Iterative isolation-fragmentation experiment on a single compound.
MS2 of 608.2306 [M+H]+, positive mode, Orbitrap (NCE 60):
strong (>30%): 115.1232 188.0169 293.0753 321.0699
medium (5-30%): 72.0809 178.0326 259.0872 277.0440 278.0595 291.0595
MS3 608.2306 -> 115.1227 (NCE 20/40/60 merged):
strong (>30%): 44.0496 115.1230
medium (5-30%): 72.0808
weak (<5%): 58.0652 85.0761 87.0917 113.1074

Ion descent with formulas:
C32H33F3N5O2S+ -(C26H18F3N3O2S)-> C6H15N2+
Neutral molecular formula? C32H32F3N5O2S
To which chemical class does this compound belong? Benzene and substituted derivatives / Anilides
Structure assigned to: ALW-II-41-27
Structure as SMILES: CCN1CCN(Cc2ccc(NC(=O)c3ccc(C)c(NC(=O)c4cncc(-c5cccs5)c4)c3)cc2C(F)(F)F)CC1
